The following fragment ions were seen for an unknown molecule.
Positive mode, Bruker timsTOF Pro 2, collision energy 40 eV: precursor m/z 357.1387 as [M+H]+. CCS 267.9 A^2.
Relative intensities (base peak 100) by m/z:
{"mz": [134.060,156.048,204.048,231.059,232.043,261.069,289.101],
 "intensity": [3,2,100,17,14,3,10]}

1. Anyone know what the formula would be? C18H20N4O2S
2. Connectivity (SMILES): COc1ccc(-c2nc(CC(=O)NCCCn3ccnc3)cs2)cc1
